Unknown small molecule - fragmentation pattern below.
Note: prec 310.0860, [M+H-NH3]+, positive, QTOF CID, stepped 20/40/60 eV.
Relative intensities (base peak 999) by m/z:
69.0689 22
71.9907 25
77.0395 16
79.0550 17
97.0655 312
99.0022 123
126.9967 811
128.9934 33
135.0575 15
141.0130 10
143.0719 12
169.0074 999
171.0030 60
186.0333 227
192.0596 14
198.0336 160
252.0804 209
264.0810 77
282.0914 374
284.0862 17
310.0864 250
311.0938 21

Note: [M+H-NH3]+ assumed; M = 310.0860 + 16.0193 = 326.1053 Da.
10 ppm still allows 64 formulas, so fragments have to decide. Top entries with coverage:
C13H15F5N2O2 -0.3 ppm, 41%
C13H18N4O4S +1.2 ppm, 82%
C10H19FN4O5S -2.3 ppm, 69%
C8H19ClN8O2S +3.8 ppm, 71%
Fragments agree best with C13H18N4O4S, which has 7 rings plus double bonds and a +1.2 ppm error.
The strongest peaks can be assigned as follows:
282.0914 C12H16N3O3S+, loss of carbon monoxide (CO)
252.0804 C11H14N3O2S+, loss of C2H2O2
198.0336 C7H8N3O2S+, loss of C6H8O2
186.0333 C6H8N3O2S+, loss of C7H8O2
169.0074 C6H5N2O2S+, loss of C7H11NO2
126.9967 C4H3N2OS+, loss of C9H13NO3
97.0655 C6H9O+, loss of C7H7N3O3S
Cleaved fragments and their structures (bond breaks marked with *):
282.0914 *C1(CNC(=O)c2csc(NC(C)=O)n2)CCOCC1
198.0336 *CNC(=O)c1csc(NC(C)=O)n1
186.0333 *NC(=O)c1csc(NC(C)=O)n1
169.0074 *C(=O)c1csc(NC(C)=O)n1
Best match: N-[(4-carbamoyloxan-4-yl)methyl]-2-acetamido-1,3-thiazole-4-carboxamide (C13H18N4O4S), SMILES CC(=O)Nc1nc(C(=O)NCC2(C(N)=O)CCOCC2)cs1
